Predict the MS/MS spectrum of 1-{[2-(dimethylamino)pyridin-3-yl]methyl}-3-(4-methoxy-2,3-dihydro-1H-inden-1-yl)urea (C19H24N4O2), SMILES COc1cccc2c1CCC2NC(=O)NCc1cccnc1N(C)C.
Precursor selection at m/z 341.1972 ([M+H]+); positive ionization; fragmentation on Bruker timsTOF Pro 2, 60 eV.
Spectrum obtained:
Major: 92.050 [C6H6N+], 135.092 [C8H11N2+]
Moderate: 91.055 [C7H7+], 94.066 [C6H8N+], 115.055 [C9H7+], 117.070 [C9H9+], 123.092 [C7H11N2+], 132.057 [C7H6N3+], 147.081 [C10H11O+]
Minor: 80.050 [C5H6N+], 107.049 [C7H7O+], 107.061 [C6H7N2+], 110.060, 117.058 [C8H7N+], 118.066 [C8H8N+], 119.062 [C7H7N2+], 120.068 [C7H8N2+], 121.077 [C7H9N2+], 131.050 [C9H7O+]
